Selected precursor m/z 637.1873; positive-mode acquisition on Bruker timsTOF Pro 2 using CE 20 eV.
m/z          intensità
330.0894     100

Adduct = [2M+Na]+
Formula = C14H17N3O3S
Precursor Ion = C28H34N6NaO6S2+
